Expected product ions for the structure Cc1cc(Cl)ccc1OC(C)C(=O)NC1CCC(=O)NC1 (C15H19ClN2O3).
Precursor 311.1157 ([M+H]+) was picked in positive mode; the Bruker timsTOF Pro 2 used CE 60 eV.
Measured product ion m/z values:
(69.057, 0.11) C4H7N+;
(70.065, 0.33) C4H8N+;
(71.049, 0.12) C4H7O+;
(77.038, 0.16) C6H5+;
(79.053, 0.09) C6H7+;
(84.045, 0.20) C4H6NO+;
(89.039, 0.34) C7H5+;
(90.046, 0.18) C7H6+;
(91.055, 0.09) C7H7+;
(96.045, 0.33) C5H6NO+;
(97.053, 0.19) C5H7NO+;
(98.061, 1.00) C5H8NO+;
(99.000, 0.20) C5H4Cl+;
(105.070, 0.20) C8H9+;
(110.061, 0.27) C6H8NO+;
(111.068, 0.10) C6H9NO+;
(115.055, 0.11) C9H7+;
(125.016, 0.75) C7H6Cl+;
(152.071, 0.14) C8H10NO2+
Collision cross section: 169.1
